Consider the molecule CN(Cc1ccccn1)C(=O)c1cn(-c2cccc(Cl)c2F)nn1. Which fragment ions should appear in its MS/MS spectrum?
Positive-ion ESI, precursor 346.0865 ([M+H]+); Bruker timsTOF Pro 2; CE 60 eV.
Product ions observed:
strong (>30%): 92.0498 [C6H6N+] 94.0653 [C6H8N+] 121.0762 [C7H9N2+] 128.9907 [C6H3ClF+] 135.0484 148.0560 156.0016 168.0013 183.0131
medium (5-30%): 78.0342 [C5H4N+] 80.0495 [C5H6N+] 106.0653 [C7H8N+] 131.0607 [C8H7N2+] 132.0249 140.9905 147.9954 163.0433 198.0122
CCS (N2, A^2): 180.3
